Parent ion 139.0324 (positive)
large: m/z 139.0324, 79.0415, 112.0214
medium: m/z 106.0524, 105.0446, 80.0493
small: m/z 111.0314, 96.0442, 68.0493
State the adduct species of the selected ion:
[M+H]+
What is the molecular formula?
C6H6N2S
Chemical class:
Organoheterocyclic compounds > Pyridines and derivatives
Report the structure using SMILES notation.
NC(=S)c1ccncc1
Best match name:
Thioisonicotinamide
MS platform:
Orbitrap ID-X
Energy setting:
stepped or merged NCE 20/45/60
